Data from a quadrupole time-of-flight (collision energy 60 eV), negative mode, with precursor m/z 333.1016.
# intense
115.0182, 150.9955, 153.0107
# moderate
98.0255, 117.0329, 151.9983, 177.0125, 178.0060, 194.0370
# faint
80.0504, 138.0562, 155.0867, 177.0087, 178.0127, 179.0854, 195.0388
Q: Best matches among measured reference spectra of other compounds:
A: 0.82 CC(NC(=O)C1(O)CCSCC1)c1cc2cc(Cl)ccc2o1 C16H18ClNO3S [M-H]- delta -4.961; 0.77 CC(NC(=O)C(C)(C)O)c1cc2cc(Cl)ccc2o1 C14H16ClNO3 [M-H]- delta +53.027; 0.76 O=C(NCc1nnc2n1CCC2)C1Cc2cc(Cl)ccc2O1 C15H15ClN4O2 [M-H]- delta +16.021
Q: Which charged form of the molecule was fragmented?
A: [M-H]-
Q: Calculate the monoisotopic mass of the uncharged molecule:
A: 334.1084
Q: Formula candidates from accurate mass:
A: C17H19ClN2O3 (+1.4 ppm), C9H17F3N4O6 (-3.4 ppm), C10H24ClN2O6P (+8.5 ppm); 80 CHNOPSFCl formulas within 10 ppm
Q: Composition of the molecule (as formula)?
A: C17H19ClN2O3
Q: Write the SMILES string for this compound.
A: CCN1CC(C(=O)NC(C)c2cc3cc(Cl)ccc3o2)CC1=O
